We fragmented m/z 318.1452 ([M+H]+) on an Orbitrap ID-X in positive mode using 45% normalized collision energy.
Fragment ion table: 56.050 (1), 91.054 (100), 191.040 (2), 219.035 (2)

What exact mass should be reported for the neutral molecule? 317.1376. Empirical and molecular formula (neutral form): C16H19N3O4. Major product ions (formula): 91.054 C7H7+. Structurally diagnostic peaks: 91.054 = benzyl/tropylium. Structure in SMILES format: O=C(O)CN1C(=O)NC2(CCN(Cc3ccccc3)CC2)C1=O. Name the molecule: (8-Benzyl-2,4-dioxo-1,3,8-triaza-spiro[4.5]dec-3-yl)-acetic acid.
